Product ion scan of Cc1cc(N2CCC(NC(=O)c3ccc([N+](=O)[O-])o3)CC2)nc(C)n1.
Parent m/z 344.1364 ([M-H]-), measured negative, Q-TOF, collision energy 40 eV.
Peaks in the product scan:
large (above 30% of base peak): 65.005,112.005
small (below 5%): 82.006
